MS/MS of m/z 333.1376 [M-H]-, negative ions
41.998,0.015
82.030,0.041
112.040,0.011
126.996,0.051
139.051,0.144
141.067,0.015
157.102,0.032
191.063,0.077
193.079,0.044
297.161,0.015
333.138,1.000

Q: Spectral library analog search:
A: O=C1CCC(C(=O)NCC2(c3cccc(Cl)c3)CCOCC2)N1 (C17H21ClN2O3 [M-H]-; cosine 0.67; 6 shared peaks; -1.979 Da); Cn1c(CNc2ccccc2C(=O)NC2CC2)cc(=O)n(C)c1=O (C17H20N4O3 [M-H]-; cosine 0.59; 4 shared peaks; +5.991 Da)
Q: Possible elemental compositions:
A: C18H23ClN2O2 (+0.2 ppm), C8H21ClF2N8O2 (+1.4 ppm), C12H24F2O8 (+2.8 ppm); 26 CHNOPSFCl formulas within 5 ppm
Q: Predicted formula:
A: C18H23ClN2O2
Q: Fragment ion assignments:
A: 193.079 C12H14Cl-, 191.063 C12H12Cl-, 157.102 C12H13-, 139.051 C6H7N2O2-, 82.030 C4H4NO-
Q: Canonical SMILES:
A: C(=O)(NCC1(c2ccc(Cl)cc2)CCCCC1)C1CCC(=O)N1
Q: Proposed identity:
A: N-{[1-(4-chlorophenyl)cyclohexyl]methyl}-5-oxopyrrolidine-2-carboxamide
Q: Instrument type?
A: Orbitrap ID-X, MSn scans merged into one pseudo-MS2
Q: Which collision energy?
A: NCE 20/40/45/60 merged
